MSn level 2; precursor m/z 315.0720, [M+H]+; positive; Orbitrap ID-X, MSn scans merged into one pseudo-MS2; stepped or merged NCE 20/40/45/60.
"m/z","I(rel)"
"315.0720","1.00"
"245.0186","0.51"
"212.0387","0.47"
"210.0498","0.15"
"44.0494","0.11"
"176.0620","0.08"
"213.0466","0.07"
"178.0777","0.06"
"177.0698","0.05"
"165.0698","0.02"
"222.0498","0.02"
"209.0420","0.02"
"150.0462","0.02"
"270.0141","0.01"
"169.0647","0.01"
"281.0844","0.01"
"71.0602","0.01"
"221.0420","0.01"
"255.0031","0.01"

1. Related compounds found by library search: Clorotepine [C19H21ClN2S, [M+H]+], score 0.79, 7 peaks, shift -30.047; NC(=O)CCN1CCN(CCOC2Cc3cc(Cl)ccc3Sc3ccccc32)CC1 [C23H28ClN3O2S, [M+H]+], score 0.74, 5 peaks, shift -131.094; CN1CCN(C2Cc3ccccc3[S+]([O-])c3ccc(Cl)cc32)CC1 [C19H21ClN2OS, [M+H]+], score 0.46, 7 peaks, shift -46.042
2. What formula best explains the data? C17H15ClN2S
3. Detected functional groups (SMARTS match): thioether, benzene ring, aryl chloride
4. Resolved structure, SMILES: Clc1ccc2c(c1)C(C1=NCCN1)c1ccccc1CS2
